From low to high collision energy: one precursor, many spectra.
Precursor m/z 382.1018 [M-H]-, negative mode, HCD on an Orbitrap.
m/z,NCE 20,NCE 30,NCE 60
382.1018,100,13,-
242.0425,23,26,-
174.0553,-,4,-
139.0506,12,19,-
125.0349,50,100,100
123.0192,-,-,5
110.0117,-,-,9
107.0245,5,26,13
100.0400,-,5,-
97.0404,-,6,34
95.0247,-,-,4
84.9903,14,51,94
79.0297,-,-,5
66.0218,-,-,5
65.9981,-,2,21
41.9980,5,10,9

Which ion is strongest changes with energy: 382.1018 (C17H15F3N3O4-) at the low end, 125.0349 (C5H5N2O2-) at the high end.
1. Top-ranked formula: C17H16F3N3O4
2. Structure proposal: COC(=O)c1cnn(CC(=O)NC2(c3ccc(OC(F)(F)F)cc3)CC2)c1
